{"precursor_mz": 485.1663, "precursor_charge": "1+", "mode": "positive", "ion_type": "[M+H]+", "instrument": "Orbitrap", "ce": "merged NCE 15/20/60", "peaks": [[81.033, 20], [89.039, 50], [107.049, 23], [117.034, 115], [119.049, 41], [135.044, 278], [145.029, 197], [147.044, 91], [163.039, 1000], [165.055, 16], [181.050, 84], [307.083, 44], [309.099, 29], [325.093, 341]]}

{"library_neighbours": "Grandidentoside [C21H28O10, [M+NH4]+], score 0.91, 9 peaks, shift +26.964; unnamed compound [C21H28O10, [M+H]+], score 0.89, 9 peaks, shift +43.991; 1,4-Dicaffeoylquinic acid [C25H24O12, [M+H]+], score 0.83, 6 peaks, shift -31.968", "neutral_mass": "484.1581", "formula": "C22H28O12", "diagnostic_ions": "163.039 = caffeoyl acylium, 147.044 = coumaroyl acylium", "rdbe": "9", "smiles": "CC(COC1OC(COC(=O)C=Cc2ccc(O)c(O)c2)C(O)C(O)C1O)C1(O)COC(=O)C1"}
